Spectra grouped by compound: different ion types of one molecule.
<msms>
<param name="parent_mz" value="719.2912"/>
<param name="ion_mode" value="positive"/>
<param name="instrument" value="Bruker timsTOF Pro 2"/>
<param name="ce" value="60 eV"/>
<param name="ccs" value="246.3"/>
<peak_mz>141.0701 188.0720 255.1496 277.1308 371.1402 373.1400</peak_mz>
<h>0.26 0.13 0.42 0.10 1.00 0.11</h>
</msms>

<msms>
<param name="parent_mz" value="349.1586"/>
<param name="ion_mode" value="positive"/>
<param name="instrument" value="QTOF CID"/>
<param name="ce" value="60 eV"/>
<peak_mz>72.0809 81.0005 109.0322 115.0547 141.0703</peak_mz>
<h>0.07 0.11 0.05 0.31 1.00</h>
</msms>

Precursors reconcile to 348.1510 from 719.2912 as [2M+Na]+, 348.1513 from 349.1586 as [M+H]+.
1. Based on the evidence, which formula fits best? C18H24N2O3S
2. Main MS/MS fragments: from the [2M+Na]+ precursor, 371.1402 C18H24N2NaO3S+, 255.1496 C16H19N2O+, 188.0720 C6H15NNaO2S+, 141.0701 C11H9+
3. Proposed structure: CCS(=O)(=O)CC(C)N(C)C(=O)NCc1cccc2ccccc12
4. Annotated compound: 3-[1-(ethanesulfonyl)propan-2-yl]-3-methyl-1-[(naphthalen-1-yl)methyl]urea
